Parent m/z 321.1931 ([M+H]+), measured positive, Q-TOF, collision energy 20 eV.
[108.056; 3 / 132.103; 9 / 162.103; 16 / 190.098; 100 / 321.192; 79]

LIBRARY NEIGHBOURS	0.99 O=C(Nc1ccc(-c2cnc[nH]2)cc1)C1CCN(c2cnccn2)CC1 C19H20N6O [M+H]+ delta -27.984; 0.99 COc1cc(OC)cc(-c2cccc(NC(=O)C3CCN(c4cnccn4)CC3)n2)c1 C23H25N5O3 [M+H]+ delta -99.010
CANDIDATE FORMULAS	C9H24N10OS (+0.9 ppm), C16H24N4O3 (+3.1 ppm), C11H25ClN8O (+5.7 ppm), C13H28N4O3S (-7.5 ppm), C9H21FN10O2 (+7.9 ppm); 19 CHNOPSFCl formulas within 10 ppm
FORMULA	C16H24N4O3
FRAGMENTS	190.098 C10H12N3O+; 162.103 C9H12N3+; 132.103 C6H14NO2+
GROUPS	carboxylic acid, amide, piperidine
SMILES	CC(C)N(CCC(=O)O)C(=O)C1CCN(c2cnccn2)CC1
NAME	3-[N-(propan-2-yl)-1-[1-(pyrazin-2-yl)piperidin-4-yl]formamido]propanoic acid
